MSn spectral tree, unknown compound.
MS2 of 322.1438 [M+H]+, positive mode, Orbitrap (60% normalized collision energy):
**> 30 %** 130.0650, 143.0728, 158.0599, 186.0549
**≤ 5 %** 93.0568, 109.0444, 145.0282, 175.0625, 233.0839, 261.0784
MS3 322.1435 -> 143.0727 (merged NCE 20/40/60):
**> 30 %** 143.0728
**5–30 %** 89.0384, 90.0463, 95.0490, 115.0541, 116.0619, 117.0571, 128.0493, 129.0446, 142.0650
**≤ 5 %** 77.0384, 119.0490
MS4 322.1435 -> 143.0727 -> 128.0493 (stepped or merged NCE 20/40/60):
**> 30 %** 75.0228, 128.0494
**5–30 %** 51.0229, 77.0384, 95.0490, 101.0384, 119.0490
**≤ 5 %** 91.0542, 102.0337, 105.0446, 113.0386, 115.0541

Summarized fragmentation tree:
C20H20NO3+ -(C10H11O3)-> C10H9N+ -(CH3)-> C9H6N+
FORMULA	C20H19NO3
SMILES	CCOC(=O)c1cc2ccccc2nc1COc1ccccc1C
